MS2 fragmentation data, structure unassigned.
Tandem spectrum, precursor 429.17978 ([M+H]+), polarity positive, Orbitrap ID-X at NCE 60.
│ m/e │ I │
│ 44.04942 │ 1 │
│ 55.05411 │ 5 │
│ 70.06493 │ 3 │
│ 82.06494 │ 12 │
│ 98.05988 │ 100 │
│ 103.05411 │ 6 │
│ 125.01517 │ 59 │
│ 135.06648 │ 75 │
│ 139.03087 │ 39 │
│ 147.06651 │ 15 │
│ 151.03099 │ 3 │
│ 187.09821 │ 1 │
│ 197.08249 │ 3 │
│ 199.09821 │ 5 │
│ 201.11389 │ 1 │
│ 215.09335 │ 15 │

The [M+H]+ assignment implies a neutral mass of 429.17978 - 1.0073 = 428.1725 Da.
Accurate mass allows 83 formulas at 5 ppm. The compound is C21H25ClN6O2 (-0.6 ppm, 12 rings plus double bonds).
Major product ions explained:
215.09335 C11H11N4O+, loss of C10H15ClN2O
147.06651 C7H7N4+, loss of C14H19ClN2O2
139.03087 C8H8Cl+, loss of C13H18N6O2
135.06648 C6H7N4+, loss of C15H19ClN2O2
125.01517 C7H6Cl+, loss of C14H20N6O2; chlorobenzyl
98.05988 C5H8NO+, loss of C16H18ClN5O
82.06494 C5H8N+, loss of C16H18ClN5O2
Suggested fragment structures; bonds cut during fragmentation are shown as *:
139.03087 *CC(*)c1ccc(Cl)cc1
135.06648 *N(*)c1ncnc2[nH]ccc12
125.01517 *C(*)c1ccc(Cl)cc1
Verdict: capivasertib, formula C21H25ClN6O2, SMILES NC1(C(=O)NC(CCO)c2ccc(Cl)cc2)CCN(c2ncnc3[nH]ccc23)CC1.
